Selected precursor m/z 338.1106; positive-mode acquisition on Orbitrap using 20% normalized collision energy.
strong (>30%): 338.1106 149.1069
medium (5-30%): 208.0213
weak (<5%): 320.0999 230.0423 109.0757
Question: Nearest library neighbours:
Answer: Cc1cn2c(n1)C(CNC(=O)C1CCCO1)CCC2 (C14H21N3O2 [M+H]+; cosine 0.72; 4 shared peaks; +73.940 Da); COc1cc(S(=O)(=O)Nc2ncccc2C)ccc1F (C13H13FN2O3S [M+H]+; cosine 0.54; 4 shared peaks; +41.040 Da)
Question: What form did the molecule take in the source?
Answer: [M+H]+
Question: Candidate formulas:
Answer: C9H22F2N3O4PS (-1.0 ppm), C16H14F3N3O2 (-1.4 ppm), C11H23ClF2NO4P (+3.5 ppm); 39 CHNOPSFCl formulas within 5 ppm
Question: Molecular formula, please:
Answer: C16H14F3N3O2
Question: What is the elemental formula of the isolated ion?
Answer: C16H15F3N3O2+
Question: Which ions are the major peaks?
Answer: 149.1069 C9H13N2+
Question: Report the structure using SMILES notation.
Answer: O=C(c1cc(C(F)(F)F)c[nH]c1=O)N(Cc1ccccn1)C1CC1
